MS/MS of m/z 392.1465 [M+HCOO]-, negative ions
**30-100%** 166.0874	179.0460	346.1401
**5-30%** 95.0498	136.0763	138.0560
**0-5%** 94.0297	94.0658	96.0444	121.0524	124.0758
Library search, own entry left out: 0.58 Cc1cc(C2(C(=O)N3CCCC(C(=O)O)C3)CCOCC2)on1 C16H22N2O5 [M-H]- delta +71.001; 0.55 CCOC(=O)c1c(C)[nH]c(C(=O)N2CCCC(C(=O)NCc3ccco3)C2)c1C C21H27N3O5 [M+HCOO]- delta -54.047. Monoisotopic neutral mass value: 347.1481. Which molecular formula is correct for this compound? C17H21N3O5. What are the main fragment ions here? 346.1401 C17H20N3O5-; 179.0460 C8H7N2O3-; 166.0874 C9H12NO2-. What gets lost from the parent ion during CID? CH2O2 (formic acid from the adduct) to 346.1401. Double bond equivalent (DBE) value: 9. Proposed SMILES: N(CCNC(=O)c1ccco1)C(=O)N1CCOCC1c1ccc(C)o1. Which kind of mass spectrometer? Bruker timsTOF Pro 2. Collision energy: stepped 20/40/60 eV. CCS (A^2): 191.2.
